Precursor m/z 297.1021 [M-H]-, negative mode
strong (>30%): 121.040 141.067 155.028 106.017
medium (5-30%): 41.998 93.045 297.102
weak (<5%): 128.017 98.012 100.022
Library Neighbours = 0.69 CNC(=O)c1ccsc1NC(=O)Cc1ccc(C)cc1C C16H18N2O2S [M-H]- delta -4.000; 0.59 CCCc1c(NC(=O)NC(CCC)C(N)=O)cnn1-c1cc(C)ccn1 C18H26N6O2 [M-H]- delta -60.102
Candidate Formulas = C7H19ClN8OS (+0.9 ppm), C10H20F2N4S2 (-1.2 ppm), C12H18N4O3S (-2.0 ppm); 17 CHNOPSFCl formulas within 5 ppm
Formula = C12H18N4O3S
Fragments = 155.028 C6H7N2OS-; 141.067 C6H9N2O2-; 121.040 C6H5N2O-
Diagnostic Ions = 41.998 = cyanate
Smiles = CNC(=O)c1ccsc1NC(=O)NC(C(N)=O)C(C)C
Instrument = Orbitrap ID-X
Collision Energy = merged NCE 15/20/60
